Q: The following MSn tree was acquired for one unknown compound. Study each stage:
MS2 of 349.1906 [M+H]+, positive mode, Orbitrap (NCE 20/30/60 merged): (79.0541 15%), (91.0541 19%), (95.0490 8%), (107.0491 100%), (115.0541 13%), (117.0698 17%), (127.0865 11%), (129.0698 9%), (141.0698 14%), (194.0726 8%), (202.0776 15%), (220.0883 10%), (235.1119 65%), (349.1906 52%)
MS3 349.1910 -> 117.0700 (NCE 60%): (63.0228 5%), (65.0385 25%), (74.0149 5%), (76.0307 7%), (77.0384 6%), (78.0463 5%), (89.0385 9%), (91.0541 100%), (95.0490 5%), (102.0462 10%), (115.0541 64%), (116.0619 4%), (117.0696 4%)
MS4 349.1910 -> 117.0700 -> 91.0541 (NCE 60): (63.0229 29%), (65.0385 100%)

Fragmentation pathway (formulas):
C22H25N2O2+ -(C13H16N2O2)-> C9H9+ -(C2H2)-> C7H7+
Question: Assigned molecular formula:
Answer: C22H24N2O2
Question: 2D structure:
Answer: CN(CCC=C1c2ccccc2COc2ccccc21)C1CCNC1=O
